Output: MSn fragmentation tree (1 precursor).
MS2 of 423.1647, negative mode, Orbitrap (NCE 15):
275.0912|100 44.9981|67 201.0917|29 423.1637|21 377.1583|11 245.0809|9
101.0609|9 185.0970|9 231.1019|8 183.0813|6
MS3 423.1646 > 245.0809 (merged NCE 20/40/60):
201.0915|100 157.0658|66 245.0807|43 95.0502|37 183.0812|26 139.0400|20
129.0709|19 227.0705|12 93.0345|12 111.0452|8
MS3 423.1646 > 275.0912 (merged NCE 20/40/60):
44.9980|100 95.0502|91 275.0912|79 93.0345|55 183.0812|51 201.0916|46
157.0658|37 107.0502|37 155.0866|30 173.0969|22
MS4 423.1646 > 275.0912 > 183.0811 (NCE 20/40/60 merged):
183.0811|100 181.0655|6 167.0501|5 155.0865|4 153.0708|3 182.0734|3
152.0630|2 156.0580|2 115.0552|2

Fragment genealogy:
C21H27O9- -(C7H14O5)-> C14H13O4-
C21H27O9- -(C6H12O4)-> C15H15O5-
Adduct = [M+HCOO]-
Formula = C20H26O7
Class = Terpene lactones
Np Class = Terpenoids; Sesquiterpenoids
Smiles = C12C(=C)C(=O)OC1C=C(CO)CCC=C(C=O)C(O)C2OC(=O)C(C)CC
Main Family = Asteraceae
